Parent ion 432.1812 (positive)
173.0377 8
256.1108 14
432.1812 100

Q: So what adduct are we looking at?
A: [M+H]+
Q: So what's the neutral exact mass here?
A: 431.1740
Q: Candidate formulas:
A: C19H25N7O3S (-0.1 ppm), C16H29ClF3N5OS (+1.3 ppm), C12H31ClN9O2PS (-1.9 ppm); 71 CHNOPSFCl formulas within 5 ppm
Q: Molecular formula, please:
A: C19H25N7O3S
Q: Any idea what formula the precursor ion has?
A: C19H26N7O3S+
Q: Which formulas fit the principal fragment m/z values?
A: 256.1108 C11H18N3O2S+, 173.0377 C6H9N2O2S+
Q: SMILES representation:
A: Cc1nn(C)c(C)c1S(=O)(=O)N1CCC(COc2ccc3nnc(C4CC4)n3n2)C1
Q: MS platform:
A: Orbitrap ID-X
Q: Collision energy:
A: 20% (normalized)
